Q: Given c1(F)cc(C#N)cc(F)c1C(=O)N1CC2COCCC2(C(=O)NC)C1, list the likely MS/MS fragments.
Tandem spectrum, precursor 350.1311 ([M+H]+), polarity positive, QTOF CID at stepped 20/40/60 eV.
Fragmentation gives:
81.0696 2
88.0183 3
126.0919 7
138.0153 7
166.0105 100
167.1184 32
291.0945 25
350.1315 22
